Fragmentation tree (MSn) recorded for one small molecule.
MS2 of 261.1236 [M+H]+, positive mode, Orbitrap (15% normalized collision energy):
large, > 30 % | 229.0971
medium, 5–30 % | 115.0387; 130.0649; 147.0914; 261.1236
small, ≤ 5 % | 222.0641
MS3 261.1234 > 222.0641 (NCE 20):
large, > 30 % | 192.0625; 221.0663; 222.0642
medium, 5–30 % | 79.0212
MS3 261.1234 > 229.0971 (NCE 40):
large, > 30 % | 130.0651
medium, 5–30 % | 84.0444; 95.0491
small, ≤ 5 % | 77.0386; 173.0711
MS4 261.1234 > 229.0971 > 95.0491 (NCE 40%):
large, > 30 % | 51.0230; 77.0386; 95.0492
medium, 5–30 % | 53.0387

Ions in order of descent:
C14H17N2O3+ -(CH4O)-> C13H13N2O2+
formula	C14H16N2O3
smiles	COC(=O)CCC(=O)N1CCC(c2ccccc2)=N1
